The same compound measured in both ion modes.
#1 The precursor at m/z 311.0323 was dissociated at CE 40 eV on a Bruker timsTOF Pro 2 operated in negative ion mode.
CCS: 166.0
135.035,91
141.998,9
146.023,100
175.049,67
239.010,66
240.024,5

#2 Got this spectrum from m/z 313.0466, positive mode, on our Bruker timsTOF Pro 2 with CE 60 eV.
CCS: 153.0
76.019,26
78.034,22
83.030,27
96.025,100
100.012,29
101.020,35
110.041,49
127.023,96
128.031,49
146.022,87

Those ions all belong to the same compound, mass 312.0396 from 311.0323 as [M-H]-; 312.0393 from 313.0466 as [M+H]+.
- Formula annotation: C10H11F3N2O4S
- Give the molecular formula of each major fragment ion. from the [M-H]- precursor, 239.010 C10H5F2N2OS-, 146.023 C6H3F3N-
- Give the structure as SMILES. CN(CCC(=O)O)S(=O)(=O)c1cccnc1C(F)(F)F
